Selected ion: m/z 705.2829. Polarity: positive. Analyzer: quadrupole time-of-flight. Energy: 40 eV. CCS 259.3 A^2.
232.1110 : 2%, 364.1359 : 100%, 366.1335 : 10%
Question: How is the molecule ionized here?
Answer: [2M+Na]+
Question: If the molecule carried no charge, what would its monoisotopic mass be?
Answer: 341.1461
Question: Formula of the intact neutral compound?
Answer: C17H24FNO3S
Question: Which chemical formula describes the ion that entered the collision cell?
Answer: C34H48F2N2NaO6S2+
Question: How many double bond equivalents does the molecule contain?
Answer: 6
Question: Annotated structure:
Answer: CC(C)(CNC(=O)CS(=O)(=O)C1CCCC1)c1cccc(F)c1
Question: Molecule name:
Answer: 2-(cyclopentanesulfonyl)-N-[2-(3-fluorophenyl)-2-methylpropyl]acetamide
